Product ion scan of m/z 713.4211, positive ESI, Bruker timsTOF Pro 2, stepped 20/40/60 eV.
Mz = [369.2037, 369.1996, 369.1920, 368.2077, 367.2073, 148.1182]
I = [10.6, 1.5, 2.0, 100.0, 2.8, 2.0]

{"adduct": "[2M+Na]+", "neutral_mass": "345.2165", "formula": "C18H27N5O2", "precursor_ion": "C36H54N10NaO4+", "smiles": "n1c(C)n[nH]c1CC(=O)N1CC2CCC(NC(=O)C3CCCC3)C2C1"}
